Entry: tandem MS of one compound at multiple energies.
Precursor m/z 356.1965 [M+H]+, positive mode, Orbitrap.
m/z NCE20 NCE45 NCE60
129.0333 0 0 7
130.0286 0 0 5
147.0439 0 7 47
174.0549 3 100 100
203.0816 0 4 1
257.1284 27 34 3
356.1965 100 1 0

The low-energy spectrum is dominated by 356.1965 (C20H26N3O3+), the high-energy spectrum by 174.0549 (C10H8NO2+).
Proposed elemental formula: C20H25N3O3
Suggested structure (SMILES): O=C1c2ccccc2C(=O)N1CCN1CCCC(N2CCCCC2=O)C1
